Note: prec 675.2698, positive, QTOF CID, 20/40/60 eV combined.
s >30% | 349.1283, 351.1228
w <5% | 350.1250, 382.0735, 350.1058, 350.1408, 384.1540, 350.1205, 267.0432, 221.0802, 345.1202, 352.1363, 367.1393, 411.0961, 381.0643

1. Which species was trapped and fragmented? [2M+Na]+
2. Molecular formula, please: C16H23ClN2O3
